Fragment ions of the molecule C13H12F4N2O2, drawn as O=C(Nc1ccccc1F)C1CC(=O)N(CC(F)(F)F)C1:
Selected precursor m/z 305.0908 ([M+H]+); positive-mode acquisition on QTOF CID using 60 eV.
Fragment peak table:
83.0113 [0.13] = C2H2F3+
83.0292 [0.06]
90.0151 [0.03] = C3H2F2N+
90.0341 [0.06] = C6H4N+
91.0363 [0.05]
92.0310 [1.00] = C3H4F2N+
95.0297 [0.03] = C6H4F+
96.0441 [0.04] = C5H6NO+
110.0214 [0.20] = C3H3F3N+
110.0405 [0.17] = C6H5FN+
111.0477 [0.13] = C6H6FN+
112.0372 [0.61] = C3H5F3N+
112.0555 [0.08] = C6H7FN+
122.0393 [0.03] = C7H5FN+
124.0562 [0.04] = C7H7FN+
138.0355 [0.03] = C7H5FNO+
138.0519 [0.03] = C5H7F3N+
138.0718 [0.02] = C8H9FN+
146.0407 [0.03] = C6H6F2NO+
148.0561 [0.08] = C9H7FN+
